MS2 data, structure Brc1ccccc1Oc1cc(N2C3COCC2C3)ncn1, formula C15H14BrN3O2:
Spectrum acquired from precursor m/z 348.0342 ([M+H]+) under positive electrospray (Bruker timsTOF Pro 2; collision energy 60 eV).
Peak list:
mz[93.045]=234
mz[94.041]=381 C4H4N3+
mz[109.040]=999
mz[117.059]=235
mz[123.056]=254
mz[144.045]=245
mz[150.067]=390 C7H8N3O+
mz[154.950]=804 C6H4Br+
mz[159.056]=244 C9H7N2O+
mz[171.056]=439 C10H7N2O+
mz[181.961]=733
mz[185.071]=302
mz[186.069]=440 C10H8N3O+
mz[197.072]=312
mz[198.068]=398
mz[198.987]=253
mz[212.082]=646
mz[224.083]=369 C13H10N3O+
mz[249.975]=273 C10H7BrN2O+
mz[277.992]=406 C11H9BrN3O+
CCS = 167.9
